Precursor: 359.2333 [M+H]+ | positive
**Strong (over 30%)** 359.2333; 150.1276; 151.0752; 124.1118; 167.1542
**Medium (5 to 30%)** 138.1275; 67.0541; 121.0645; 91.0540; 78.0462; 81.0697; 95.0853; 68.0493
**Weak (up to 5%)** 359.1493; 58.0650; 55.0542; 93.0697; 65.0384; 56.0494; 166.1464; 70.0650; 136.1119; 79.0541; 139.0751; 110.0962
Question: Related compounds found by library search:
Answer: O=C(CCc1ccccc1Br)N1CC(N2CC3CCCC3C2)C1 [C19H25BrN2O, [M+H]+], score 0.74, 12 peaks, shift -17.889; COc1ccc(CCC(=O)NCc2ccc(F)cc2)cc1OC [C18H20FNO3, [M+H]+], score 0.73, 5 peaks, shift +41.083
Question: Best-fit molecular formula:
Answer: C21H30N2O3
Question: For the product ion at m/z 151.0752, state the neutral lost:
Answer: C12H20N2O
Question: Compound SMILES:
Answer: COc1ccc(CCC(=O)N2CC(N3CC4CCCC4C3)C2)c(OC)c1
Question: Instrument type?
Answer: Orbitrap ID-X, MSn scans merged into one pseudo-MS2
Question: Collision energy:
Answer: stepped or merged NCE 20/30/40/60
